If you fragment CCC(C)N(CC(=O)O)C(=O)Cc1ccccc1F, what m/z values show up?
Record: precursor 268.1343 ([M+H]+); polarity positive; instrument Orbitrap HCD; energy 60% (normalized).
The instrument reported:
m/z | Intensität | Zuordnung
:-: | :-: | :-:
57.0697 | 0.11 | C4H9+
76.0390 | 0.13 | C2H6NO2+
83.0288 | 0.02 | 
109.0445 | 1.00 | C7H6F+
